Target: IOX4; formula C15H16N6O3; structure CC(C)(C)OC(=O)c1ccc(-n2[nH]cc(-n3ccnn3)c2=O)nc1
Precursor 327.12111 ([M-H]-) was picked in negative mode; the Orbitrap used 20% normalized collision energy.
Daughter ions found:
small, ≤ 5 %: 193.09821,199.06242,214.03827,215.04717,244.10858
medium, 5–30 %: 170.04863,243.05196,271.05792,271.11905,299.11414
large, > 30 %: 327.11990
